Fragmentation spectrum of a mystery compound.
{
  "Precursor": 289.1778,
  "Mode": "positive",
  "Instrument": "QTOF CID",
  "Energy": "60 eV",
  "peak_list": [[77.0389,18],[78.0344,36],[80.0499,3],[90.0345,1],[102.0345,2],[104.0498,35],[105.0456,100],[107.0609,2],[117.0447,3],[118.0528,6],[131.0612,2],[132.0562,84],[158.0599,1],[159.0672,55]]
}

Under [M+H]+, neutral M equals 289.1778 - 1.0073 = 288.1705 Da.
My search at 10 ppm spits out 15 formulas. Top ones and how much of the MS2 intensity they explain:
C11H21FN6O2 -1.7 ppm, 19%
C14H20N6O +2.3 ppm, 100%
C18H24O3 -7.0 ppm, 29%
Assigning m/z 105.0456 as C6H5N2+ works for C14H20N6O; the same peak has no subformula in C18H24O3.
Highest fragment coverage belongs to C14H20N6O, which deviates by +2.3 ppm and has RDBE 8.
Interpretation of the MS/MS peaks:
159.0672 C8H7N4+, loss of C6H14N2O
132.0562 C7H6N3+, loss of C7H15N3O
105.0456 C6H5N2+, loss of C8H16N4O
78.0344 C5H4N+, loss of C9H17N5O
77.0389 C6H5+, loss of C8H16N6O
Which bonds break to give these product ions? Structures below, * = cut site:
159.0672 *Cc1cccnc1-n1cncn1
105.0456 *NCc1cccnc1*
78.0344 *c1cccnc1*
The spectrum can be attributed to 3-(3-methylbutan-2-yl)-1-{[2-(1H-1,2,4-triazol-1-yl)pyridin-3-yl]methyl}urea, C14H20N6O, CC(C)C(C)NC(=O)NCc1cccnc1-n1cncn1.
